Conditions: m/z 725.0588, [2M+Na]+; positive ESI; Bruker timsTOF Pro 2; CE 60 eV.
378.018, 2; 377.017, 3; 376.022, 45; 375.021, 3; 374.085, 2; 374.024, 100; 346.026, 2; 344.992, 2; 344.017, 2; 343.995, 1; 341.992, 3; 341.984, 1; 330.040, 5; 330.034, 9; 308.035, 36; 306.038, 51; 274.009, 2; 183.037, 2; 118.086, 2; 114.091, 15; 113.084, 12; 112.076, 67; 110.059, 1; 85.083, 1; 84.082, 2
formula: C13H15ClFNO5S
fragments: 330.034 C12H15ClFNNaO3S+; 114.091 C6H12NO+; 113.084 C6H11NO+; 112.076 C6H10NO+
groups: carboxylic acid, methoxy, sulfonamide, benzene ring, pyrrolidine, aryl fluoride, aryl chloride
smiles: COCC1(C(=O)O)CCCN1S(=O)(=O)c1cccc(Cl)c1F
